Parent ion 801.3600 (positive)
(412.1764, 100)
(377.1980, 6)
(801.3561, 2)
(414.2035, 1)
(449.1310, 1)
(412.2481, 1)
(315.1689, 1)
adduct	[2M+Na]+
formula	C22H23N5O2
precursor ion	C44H46N10NaO4+
instrument	Bruker timsTOF Pro 2
collision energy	20/40/60 eV combined
ccs	275.2
